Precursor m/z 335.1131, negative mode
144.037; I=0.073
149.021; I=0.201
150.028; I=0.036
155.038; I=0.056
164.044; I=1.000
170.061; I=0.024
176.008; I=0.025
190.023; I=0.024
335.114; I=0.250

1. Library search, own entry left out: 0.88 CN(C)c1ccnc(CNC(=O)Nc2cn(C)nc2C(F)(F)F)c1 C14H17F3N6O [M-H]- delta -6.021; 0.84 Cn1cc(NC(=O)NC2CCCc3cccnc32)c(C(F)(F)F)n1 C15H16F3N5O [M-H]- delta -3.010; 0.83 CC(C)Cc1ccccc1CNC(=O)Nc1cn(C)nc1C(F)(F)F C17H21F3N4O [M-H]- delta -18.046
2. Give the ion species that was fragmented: [M-H]-
3. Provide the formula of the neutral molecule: C16H15F3N4O
4. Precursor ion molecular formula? C16H14F3N4O-
5. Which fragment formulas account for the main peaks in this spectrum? 164.044 C5H5F3N3-; 150.028 C4H3F3N3-; 144.037 C5H4F2N3-
6. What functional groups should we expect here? amide; benzene ring; indole; pyrazole; trifluoromethyl
7. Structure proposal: Cn1nc(C(F)(F)F)cc1NC(=O)Cc1cn(C)c2ccccc12
8. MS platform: Bruker timsTOF Pro 2
9. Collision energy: 40 eV
10. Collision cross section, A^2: 181.2
